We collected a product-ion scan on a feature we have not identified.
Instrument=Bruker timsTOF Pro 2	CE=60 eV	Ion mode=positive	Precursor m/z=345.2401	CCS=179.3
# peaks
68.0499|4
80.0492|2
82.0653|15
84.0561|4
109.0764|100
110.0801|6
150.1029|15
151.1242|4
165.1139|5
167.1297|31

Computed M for [M+H]+: 345.2401 - 1.0073 = 344.2328
Accurate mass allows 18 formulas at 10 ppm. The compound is C18H28N6O (+1.1 ppm, 8 rings plus double bonds).
Annotated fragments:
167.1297 C8H15N4+, loss of C10H14N2O
165.1139 C8H13N4+, loss of C10H16N2O
151.1242 C9H15N2+, loss of C9H14N4O
150.1029 C8H12N3+, loss of C10H17N3O
109.0764 C6H9N2+, loss of C12H20N4O
84.0561 C3H6N3+, loss of C15H23N3O
82.0653 C5H8N+, loss of C13H21N5O
68.0499 C4H6N+, loss of C14H23N5O
Fragment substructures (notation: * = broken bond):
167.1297 *N1CCC(c2nncn2C)CC1
165.1139 *N1CCC(c2nncn2C)CC1
151.1242 *Cc1c(C)nn(C(C)C)c1C
150.1029 *CCC(CC*)c1nncn1C
We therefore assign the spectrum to Cc1nn(C(C)C)c(C)c1CC(=O)N1CCC(c2nncn2C)CC1, a compound of formula C18H28N6O.
